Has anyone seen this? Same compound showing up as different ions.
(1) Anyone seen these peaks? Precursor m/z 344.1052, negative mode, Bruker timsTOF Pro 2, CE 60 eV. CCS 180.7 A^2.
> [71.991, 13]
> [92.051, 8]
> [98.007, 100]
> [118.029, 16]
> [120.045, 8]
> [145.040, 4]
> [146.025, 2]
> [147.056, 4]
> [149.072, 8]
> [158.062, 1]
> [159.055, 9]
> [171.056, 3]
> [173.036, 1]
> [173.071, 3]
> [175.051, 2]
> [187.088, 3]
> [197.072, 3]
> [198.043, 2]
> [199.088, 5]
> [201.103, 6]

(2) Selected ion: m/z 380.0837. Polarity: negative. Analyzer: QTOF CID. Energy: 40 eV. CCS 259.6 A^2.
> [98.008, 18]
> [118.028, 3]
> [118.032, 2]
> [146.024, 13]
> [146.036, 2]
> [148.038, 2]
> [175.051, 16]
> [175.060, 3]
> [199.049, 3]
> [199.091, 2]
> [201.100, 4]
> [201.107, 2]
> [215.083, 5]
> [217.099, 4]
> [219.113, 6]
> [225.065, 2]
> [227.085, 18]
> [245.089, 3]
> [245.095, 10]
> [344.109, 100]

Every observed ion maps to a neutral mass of 345.1125 from 344.1052 as [M-H]-, 345.1143 from 380.0837 as [M+Cl]-.
1. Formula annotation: C17H19N3O3S
2. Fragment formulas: from the [M+Cl]- precursor, 344.109 C17H18N3O3S-, 219.113 C12H15N2O2-, 175.051 C9H7N2O2-, 146.024 C8H4NO2-, 98.008 C4H4NS-
3. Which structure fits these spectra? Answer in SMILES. Cc1nscc1C(=O)Nc1cccc(C(=O)N2CCCC(O)C2)c1
